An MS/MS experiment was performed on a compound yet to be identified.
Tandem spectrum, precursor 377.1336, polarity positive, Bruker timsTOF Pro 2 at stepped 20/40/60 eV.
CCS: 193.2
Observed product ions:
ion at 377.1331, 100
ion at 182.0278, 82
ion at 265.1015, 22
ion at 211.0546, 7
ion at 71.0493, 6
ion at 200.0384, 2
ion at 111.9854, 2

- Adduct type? [M+H]+
- Based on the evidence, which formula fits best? C19H21FN2O3S
- Structure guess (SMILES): O=C(c1csc(C2CCCO2)n1)N1CCC(Oc2ccc(F)cc2)CC1
